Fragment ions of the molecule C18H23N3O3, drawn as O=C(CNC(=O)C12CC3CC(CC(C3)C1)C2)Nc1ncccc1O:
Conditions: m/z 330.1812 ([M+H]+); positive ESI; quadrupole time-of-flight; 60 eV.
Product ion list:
# Abundant
135.1174 [C10H15+]
# Less abundant
77.0387, 79.0546 [C6H7+], 93.0701 [C7H9+], 107.0860 [C8H11+], 111.0557 [C5H7N2O+]
# Low abundance
81.0701 [C6H9+], 91.0546, 93.0447 [C5H5N2+], 94.0293 [C5H4NO+]
CCS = 183.8
